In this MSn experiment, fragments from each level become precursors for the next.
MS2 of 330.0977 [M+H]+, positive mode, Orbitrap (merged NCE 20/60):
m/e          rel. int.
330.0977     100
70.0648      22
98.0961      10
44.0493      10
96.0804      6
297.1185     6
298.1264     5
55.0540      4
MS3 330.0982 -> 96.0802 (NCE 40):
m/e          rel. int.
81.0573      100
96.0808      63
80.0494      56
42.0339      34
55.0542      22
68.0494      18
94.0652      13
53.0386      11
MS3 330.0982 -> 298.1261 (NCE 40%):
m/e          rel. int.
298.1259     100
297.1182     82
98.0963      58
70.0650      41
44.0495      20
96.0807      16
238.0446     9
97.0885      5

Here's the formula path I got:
C18H20NOS2+ -(C12H10OS2)-> C6H10N+
C18H20NOS2+ -(S)-> C18H20NOS+
1. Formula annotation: C18H19NOS2
2. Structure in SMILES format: CN1CCC(c2ccc3c(c2)CSc2sccc2C3=O)CC1
3. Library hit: 7-(1-methyl-4-piperidinyl)thieno[2,3-c][2]benzothiepin-4(9H)-one
